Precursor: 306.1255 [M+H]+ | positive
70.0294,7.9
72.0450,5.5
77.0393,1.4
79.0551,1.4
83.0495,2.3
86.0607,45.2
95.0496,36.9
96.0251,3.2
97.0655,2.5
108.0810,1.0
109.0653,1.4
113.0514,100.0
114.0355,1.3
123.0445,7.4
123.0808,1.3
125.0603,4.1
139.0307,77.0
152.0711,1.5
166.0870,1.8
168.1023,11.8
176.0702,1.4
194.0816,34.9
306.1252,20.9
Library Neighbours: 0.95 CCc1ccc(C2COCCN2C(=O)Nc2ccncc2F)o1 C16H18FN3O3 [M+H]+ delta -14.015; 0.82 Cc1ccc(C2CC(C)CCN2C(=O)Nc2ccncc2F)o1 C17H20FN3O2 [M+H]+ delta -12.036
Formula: C15H16FN3O3
Fragments: 139.0307 C6H4FN2O+, 113.0514 C5H6FN2+, 86.0607 C4H8NO+
Smiles: Cc1ccc(C2COCCN2C(=O)Nc2ccncc2F)o1
Instrument: Bruker timsTOF Pro 2
Collision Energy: 20/40/60 eV combined
Ccs: 170.7
